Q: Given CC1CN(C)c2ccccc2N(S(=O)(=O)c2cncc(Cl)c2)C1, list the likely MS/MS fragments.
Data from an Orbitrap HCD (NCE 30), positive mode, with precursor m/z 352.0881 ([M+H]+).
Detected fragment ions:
79.021	7
132.068	3	C8H8N2+
133.076	27	C8H9N2+
134.084	9	C8H10N2+
146.084	4	C9H10N2+
147.091	4	C9H11N2+
174.115	12	C11H14N2+
175.123	21	C11H15N2+
176.131	100	C11H16N2+
